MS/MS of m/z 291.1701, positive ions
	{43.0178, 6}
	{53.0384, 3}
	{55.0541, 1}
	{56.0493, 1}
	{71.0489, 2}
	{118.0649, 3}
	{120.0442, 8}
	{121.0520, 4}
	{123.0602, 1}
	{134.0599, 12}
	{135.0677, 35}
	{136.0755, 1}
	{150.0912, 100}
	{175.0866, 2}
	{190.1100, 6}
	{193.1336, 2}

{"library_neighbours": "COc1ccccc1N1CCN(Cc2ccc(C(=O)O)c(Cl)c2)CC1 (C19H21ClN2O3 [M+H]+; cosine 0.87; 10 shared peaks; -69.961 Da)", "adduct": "[M+H]+", "formula": "C16H22N2O3", "smiles": "COc1ccccc1N1CCN(C(C(=O)O)C2CC2)CC1", "instrument": "Orbitrap ID-X", "collision_energy": "NCE 60%"}
